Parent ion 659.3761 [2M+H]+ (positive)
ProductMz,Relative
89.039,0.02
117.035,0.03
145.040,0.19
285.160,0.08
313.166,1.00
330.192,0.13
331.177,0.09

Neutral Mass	329.1852
Formula	C17H23N5O2
Smiles	NC(=O)c1ccc(-c2nnn(CCCCC3CCOCC3)n2)cc1
Instrument	Bruker timsTOF Pro 2
Collision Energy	40 eV
Ccs	253.7
